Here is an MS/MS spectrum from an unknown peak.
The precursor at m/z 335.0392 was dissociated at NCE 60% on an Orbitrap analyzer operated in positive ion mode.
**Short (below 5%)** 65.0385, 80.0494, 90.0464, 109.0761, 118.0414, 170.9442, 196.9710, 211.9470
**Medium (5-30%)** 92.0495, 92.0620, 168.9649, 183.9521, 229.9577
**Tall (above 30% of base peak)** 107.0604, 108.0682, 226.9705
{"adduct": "[M+H]+", "formula": "C15H15BrN2O2", "smiles": "COc1c(C)cc(Br)cc1C(=O)NCc1cccnc1"}
